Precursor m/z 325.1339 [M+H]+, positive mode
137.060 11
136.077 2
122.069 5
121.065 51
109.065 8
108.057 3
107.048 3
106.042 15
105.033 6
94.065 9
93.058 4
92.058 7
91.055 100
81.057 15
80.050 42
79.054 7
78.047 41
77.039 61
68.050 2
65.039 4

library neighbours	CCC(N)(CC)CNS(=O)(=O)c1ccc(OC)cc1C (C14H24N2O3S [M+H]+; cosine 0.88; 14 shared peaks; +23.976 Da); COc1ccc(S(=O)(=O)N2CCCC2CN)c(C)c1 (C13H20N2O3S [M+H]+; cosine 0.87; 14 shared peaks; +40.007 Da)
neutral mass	324.1256
candidate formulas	C14H18ClFN6 (+0.2 ppm), C14H20N4O3S (+3.1 ppm), C12H17FN8S (-4.5 ppm); 49 CHNOPSFCl formulas within 10 ppm
formula	C14H20N4O3S
smiles	COc1ccc(S(=O)(=O)NCc2cn(C(C)C)nn2)c(C)c1
instrument	Bruker timsTOF Pro 2
collision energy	60 eV
ccs	177.6
